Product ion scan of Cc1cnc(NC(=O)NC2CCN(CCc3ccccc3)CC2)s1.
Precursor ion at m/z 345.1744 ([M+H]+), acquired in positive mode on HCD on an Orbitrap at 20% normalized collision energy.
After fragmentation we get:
115.0324:15[C4H7N2S+] 205.1700:7[C13H21N2+] 231.1492:100[C14H19N2O+]
